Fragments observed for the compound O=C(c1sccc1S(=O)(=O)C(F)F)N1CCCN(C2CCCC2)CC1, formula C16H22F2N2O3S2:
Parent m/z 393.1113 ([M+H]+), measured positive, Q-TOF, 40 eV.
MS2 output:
MZ:
393.1121 325.0497 308.0226 282.0073 267.9919 253.9762 224.9493 213.9999 176.9481 174.9523 167.0405 124.1129 83.0739
relative abundance:
20 100 11 76 13 14 88 6 26 28 9 8 7
CCS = 178.4
